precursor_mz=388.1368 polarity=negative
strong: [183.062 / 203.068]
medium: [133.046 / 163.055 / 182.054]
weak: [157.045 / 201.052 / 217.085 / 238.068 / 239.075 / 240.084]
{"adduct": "[M-H]-", "formula": "C21H21F2NO4", "fragments": "203.068 C13H9F2-; 183.062 C13H8F-; 163.055 C13H7-", "rdbe": "11", "smiles": "C1CC(N(CC(=O)O)C(=O)c2ccc(-c3ccc(F)cc3C)c(F)c2)CCO1", "instrument": "Bruker timsTOF Pro 2", "collision_energy": "60 eV", "ccs": "199.8"}
